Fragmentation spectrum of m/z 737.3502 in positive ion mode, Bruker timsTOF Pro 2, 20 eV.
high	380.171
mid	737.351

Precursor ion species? [2M+Na]+
Top-ranked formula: C18H23N5O3
